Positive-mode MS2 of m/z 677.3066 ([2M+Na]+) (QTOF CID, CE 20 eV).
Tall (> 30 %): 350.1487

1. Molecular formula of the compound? C18H21N3O3
2. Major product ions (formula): 350.1487 C18H21N3NaO3+
